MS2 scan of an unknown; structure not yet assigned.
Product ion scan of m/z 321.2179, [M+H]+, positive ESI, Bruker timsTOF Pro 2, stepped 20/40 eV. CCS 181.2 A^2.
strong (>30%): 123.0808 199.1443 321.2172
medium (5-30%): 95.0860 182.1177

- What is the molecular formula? C18H28N2O3
- Candidate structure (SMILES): NC(=O)C1CCOC1C1CCN(C(=O)C=C2CCCCC2)CC1
- Compound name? (2R,3S)-2-[1-(2-cyclohexylideneacetyl)piperidin-4-yl]oxolane-3-carboxamide
